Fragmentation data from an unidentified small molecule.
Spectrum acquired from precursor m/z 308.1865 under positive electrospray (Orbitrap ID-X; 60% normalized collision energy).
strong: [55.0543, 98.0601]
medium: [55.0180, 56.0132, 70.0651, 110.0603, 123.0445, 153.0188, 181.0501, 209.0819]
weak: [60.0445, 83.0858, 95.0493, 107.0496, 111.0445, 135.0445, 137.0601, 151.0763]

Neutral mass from [M+H]+: 308.1865 - 1.0073 = 307.1792 Da.
7 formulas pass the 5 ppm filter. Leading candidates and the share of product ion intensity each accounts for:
C10H25N7O2S +0.6 ppm, 77%
C14H26FNO5 -0.9 ppm, 66%
C17H25NO4 +2.8 ppm, 99%
C15H27F2NOS +3.5 ppm, 84%
C15H27F2NOS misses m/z 209.0819; C17H25NO4 gets it as C11H13O4+.
Best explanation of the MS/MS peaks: C17H25NO4 (+2.8 ppm, RDBE 6).
Main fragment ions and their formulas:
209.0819 C11H13O4+, loss of C6H13N
151.0763 C9H11O2+, loss of C8H15NO2
98.0601 C5H8NO+, loss of C12H18O3
70.0651 C4H8N+, loss of C13H18O4; pyrrolinium (proline/pyrrolidine immonium)
56.0132 C2H2NO+, loss of C15H24O3
55.0543 C4H7+, loss of C13H19NO4
55.0180 C3H3O+, loss of C14H23NO3
Annotated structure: 1-(3,4,5-triethoxybenzoyl)pyrrolidine (C17H25NO4), CCOc1cc(C(=O)N2CCCC2)cc(OCC)c1OCC
